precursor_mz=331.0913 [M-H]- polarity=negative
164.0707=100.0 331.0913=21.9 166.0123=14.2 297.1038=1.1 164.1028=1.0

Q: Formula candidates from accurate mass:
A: C12H17F5N2OS (+1.2 ppm), C10H25N2O4PS2 (-2.3 ppm), C17H17FN2O2S (-2.7 ppm); 42 CHNOPSFCl formulas within 5 ppm
Q: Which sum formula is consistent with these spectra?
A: C17H17FN2O2S
Q: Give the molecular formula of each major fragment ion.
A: 166.0123 C8H5FNS-, 164.0707 C9H10NO2-
Q: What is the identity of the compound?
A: ethyl 4-({[(4-fluorobenzyl)amino]carbothioyl}amino)benzoate
Q: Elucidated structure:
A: CCOC(=O)c1ccc(NC(=S)NCc2ccc(F)cc2)cc1
Q: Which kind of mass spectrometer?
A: Orbitrap ID-X
Q: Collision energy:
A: NCE 15
